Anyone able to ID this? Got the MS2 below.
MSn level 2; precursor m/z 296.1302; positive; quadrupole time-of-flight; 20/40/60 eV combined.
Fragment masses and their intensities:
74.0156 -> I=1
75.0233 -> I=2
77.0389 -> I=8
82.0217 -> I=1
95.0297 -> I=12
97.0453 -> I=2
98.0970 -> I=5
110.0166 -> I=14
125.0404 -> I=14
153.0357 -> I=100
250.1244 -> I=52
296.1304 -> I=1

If [M+H]+ is correct, the neutral compound is 296.1302 - 1.0073 = 295.1229 Da.
Of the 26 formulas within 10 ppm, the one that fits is C15H18FNO4 (+3.2 ppm, RDBE 7).
Fragment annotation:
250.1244 C14H17FNO2+, loss of formic acid (or H2O + CO) (CH2O2)
153.0357 C8H6FO2+, loss of C7H13NO2
125.0404 C7H6FO+, loss of C8H13NO3
110.0166 C6H3FO+, loss of C9H16NO3
98.0970 C6H12N+, loss of C9H7FO4
95.0297 C6H4F+, loss of C9H15NO4
77.0389 C6H5+, loss of C9H14FNO4; phenyl
Substructure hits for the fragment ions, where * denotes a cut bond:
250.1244 *C1(NC(=O)c2cccc(OC)c2F)CCCCC1
153.0357 *C(=O)c1cccc(OC)c1F
125.0404 *c1cccc(OC)c1F
110.0166 *Oc1cccc(*)c1F
The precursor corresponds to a C15H18FNO4 species with structure COc1cccc(C(=O)NC2(C(=O)O)CCCCC2)c1F.
